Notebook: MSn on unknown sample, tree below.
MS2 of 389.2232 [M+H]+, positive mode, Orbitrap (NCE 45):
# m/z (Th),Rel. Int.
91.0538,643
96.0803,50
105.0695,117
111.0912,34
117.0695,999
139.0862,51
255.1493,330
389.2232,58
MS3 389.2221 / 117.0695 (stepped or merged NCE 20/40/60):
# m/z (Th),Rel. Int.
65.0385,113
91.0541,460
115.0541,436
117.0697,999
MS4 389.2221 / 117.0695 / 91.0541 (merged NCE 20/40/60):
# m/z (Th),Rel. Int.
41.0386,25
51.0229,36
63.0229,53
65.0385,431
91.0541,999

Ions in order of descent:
C25H29N2O2+, minus C16H20N2O2 gives C9H9+, minus C2H2 gives C7H7+
- Deduce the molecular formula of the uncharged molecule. C25H28N2O2
- Tentative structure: c1ccc(CC2COC(C3(C4=NC(Cc5ccccc5)CO4)CCCC3)=N2)cc1
